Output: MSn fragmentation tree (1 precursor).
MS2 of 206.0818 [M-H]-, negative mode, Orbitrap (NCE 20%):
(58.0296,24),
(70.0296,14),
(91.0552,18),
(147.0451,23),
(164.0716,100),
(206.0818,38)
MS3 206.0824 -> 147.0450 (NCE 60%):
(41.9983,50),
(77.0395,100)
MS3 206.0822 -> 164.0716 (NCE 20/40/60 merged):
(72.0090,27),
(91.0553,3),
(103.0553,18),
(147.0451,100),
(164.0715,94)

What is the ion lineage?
C11H12NO3- -(C2H5NO)-> C9H7O2-
C11H12NO3- -(C2H2O)-> C9H10NO2-
- What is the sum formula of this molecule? C11H13NO3
- What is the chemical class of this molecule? Carboxylic acids and derivatives / Amino acids, peptides, and analogues
- Structural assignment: c1ccccc1CC(NC(C)=O)C(=O)O
- Which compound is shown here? N-Acetyl-L-phenylalanine
- Which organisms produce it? Caenorhabditis elegans
